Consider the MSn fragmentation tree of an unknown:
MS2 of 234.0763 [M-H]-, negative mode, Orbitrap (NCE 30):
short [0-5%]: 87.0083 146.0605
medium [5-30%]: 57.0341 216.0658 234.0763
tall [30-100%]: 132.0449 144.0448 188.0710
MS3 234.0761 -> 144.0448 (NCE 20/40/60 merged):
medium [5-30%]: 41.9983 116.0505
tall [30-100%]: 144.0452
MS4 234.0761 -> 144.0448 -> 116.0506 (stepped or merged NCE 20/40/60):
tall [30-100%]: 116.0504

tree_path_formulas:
C12H12NO4- -(C3H6O3)-> C9H6NO- -(CO)-> C8H6N-
- Empirical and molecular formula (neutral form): C12H13NO4
- Best-matching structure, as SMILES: N1(CC(C)(O)C(=O)O)Cc2ccccc2C1=O
